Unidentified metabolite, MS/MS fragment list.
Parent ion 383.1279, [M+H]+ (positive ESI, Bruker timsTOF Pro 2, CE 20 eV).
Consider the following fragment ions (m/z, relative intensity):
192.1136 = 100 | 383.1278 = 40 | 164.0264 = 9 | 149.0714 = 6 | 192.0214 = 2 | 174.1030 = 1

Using [M+H]+, the arithmetic 383.1279 - 1.0073 gives 382.1206 Da for M.
The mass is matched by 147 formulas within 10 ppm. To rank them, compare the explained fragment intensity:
C13H19ClN10S +0.7 ppm, 100%
C15H16F2N6O4 +1.3 ppm, 100%
C18H18N6O2S -1.5 ppm, 100%
C12H17F3N6O5 -1.6 ppm, 100%
C20H19ClN4O2 +2.5 ppm, 100%
C20H19ClN4O2 or C13H19ClN10S? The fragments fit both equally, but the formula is C20H19ClN4O2 (+2.5 ppm, RDBE 13).
Going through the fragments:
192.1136 C10H14N3O+, loss of C10H6ClNO
164.0264 C9H7ClN+, loss of C11H13N3O2
149.0714 C8H9N2O+, loss of C12H11ClN2O
Which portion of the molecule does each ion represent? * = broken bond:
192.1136 *N1CCN(C(=O)c2ccccn2)CC1
164.0264 *Cc1c[nH]c2cccc(Cl)c12
It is 2-(4-chloro-1H-indol-3-yl)-1-[4-(pyridine-2-carbonyl)piperazin-1-yl]ethan-1-one, C20H19ClN4O2; SMILES string O=C(Cc1c[nH]c2cccc(Cl)c12)N1CCN(C(=O)c2ccccn2)CC1.
